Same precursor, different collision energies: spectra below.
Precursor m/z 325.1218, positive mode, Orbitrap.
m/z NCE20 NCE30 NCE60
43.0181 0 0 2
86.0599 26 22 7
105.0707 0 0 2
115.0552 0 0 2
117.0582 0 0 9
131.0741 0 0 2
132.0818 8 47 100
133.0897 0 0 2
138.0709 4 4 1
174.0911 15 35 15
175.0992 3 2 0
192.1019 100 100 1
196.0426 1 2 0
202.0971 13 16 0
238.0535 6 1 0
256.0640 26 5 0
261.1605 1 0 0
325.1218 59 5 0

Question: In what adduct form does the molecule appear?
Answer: [M+H]+
Question: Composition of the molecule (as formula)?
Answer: C15H20N2O4S
Question: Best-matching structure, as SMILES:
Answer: CC(=O)N1CCc2cc(C)c(S(=O)(=O)N3CCOCC3)cc21
Question: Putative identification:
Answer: 1-[5-METHYL-6-(MORPHOLINE-4-SULFONYL)-2,3-DIHYDRO-1H-INDOL-1-YL]ETHAN-1-ONE
